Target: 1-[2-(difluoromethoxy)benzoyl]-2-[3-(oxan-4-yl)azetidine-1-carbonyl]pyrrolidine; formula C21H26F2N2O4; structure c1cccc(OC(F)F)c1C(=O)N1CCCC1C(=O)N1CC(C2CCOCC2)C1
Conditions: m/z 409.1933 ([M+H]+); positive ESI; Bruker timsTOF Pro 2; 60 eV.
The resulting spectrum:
121.0289 24% C7H5O2+; 123.0367 28%; 144.0425 6% C9H6NO+; 171.0252 100% C8H5F2O2+; 260.1211 18%
CCS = 202.0
